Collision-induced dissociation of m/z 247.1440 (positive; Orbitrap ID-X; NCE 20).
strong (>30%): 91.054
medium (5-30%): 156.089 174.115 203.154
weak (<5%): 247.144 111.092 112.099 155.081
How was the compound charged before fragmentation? [M+H]+
Which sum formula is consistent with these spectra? C14H18N2O2
What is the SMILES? O=C(OCc1ccccc1)N1CCNC2(CC2)C1
